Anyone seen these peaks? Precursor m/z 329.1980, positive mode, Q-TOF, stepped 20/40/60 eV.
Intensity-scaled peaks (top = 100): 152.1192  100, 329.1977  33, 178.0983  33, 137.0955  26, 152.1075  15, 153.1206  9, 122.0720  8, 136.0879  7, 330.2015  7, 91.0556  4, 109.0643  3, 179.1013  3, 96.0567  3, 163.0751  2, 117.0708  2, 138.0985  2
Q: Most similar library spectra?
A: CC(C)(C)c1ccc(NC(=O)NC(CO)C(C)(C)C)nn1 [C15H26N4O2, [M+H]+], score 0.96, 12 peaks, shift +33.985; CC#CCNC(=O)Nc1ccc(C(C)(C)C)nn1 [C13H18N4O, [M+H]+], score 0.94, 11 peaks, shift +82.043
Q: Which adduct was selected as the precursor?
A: [M+H]+
Q: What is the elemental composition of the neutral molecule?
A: C18H24N4O2
Q: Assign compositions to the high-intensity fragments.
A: 178.0983 C9H12N3O+, 152.1192 C8H14N3+, 137.0955 C9H13O+
Q: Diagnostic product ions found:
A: 91.0556 = benzyl/tropylium
Q: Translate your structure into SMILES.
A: CC(C)(C)c1ccc(NC(=O)NC(CO)Cc2ccccc2)nn1
